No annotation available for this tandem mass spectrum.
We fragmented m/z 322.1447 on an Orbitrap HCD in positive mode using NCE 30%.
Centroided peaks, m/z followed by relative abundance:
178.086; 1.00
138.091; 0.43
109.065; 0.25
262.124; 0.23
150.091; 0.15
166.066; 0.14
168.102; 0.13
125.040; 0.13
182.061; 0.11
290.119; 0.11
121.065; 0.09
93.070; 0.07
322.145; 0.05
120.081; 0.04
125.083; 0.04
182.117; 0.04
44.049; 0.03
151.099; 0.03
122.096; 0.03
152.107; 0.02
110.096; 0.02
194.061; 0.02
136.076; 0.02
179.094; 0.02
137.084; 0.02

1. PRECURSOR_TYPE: [M+H]+
2. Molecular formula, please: C17H20FNO4
3. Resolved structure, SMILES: COC(=O)C1CC12CCN(C(=O)COc1ccc(F)cc1)CC2
